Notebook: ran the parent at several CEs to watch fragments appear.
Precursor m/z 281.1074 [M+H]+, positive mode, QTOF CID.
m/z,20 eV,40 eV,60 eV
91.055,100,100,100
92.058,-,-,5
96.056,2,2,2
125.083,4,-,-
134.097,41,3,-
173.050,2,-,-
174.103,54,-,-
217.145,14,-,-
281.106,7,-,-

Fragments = 91.055 C7H7+
Formula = C12H16N4O2S
Smiles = c1cccc(CS(=O)(=O)N(C)Cc2ncnn2C)c1
